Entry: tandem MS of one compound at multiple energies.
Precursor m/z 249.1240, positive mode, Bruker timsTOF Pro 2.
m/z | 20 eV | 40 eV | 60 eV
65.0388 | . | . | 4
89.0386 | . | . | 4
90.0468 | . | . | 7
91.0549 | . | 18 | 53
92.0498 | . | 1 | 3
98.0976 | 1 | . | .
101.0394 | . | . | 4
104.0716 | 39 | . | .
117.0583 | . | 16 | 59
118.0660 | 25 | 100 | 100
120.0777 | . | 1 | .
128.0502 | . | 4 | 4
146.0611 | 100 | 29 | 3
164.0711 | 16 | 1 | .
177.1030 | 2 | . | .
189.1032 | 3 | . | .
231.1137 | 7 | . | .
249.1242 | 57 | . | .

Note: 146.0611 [C9H8NO+] is the top peak at low CE, replaced by 118.0660 [C8H8N+] once the energy is high.
Precursor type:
[M+H]+
What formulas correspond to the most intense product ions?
146.0611 C9H8NO+; 118.0660 C8H8N+; 117.0583 C8H7N+; 104.0716 C4H10NO2+; 91.0549 C7H7+
Which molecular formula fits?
C13H16N2O3
Canonical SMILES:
C(CN(C)C(=O)C1CC1c1cccnc1)C(=O)O
What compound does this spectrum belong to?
3-{N-methyl-1-[2-(pyridin-3-yl)cyclopropyl]formamido}propanoic acid
